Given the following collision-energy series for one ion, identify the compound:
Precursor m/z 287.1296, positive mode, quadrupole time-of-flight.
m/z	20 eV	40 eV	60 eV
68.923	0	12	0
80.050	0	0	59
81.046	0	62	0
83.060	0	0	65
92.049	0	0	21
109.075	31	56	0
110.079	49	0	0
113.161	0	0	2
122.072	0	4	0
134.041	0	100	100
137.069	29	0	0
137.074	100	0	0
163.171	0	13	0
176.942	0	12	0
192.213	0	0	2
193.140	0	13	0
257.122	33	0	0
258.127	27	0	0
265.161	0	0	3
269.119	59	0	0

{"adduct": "[M+H]+", "fragments": "269.119 C15H14FN4+, 258.127 C14H15FN4+, 137.069 C7H9N2O+, 134.041 C8H5FN+, 109.075 C6H9N2+, 92.049 C6H6N+, 83.060 C4H7N2+, 80.050 C5H6N+", "formula": "C15H15FN4O", "smiles": "N#Cc1ccc(F)c(CNC2CCOC2c2ccn[nH]2)c1"}
